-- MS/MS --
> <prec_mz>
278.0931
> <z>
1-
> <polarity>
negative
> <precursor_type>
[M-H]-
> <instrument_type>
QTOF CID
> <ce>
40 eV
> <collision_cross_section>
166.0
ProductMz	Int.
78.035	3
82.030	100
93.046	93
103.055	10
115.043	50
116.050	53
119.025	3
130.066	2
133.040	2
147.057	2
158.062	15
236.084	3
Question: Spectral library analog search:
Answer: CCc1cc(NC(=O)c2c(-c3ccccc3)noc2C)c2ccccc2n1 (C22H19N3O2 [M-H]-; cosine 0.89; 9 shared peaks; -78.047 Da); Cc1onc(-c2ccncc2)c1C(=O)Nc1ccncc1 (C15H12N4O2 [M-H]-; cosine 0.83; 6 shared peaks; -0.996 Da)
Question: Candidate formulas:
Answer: C16H13N3O2 (-1.4 ppm), C8H15ClFN7O (-2.5 ppm), C11H16F3N3S (-4.8 ppm), C10H19Cl2N5 (-4.9 ppm), C8H14FN5O5 (+8.9 ppm); 26 CHNOPSFCl formulas within 10 ppm
Question: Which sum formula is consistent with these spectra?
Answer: C16H13N3O2
Question: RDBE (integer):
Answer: 12
Question: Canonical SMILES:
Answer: O=C(Nc1ccncc1)c1c(-c2ccccc2)noc1C
Question: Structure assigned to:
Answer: 5-methyl-3-phenyl-N-(pyridin-4-yl)-1,2-oxazole-4-carboxamide
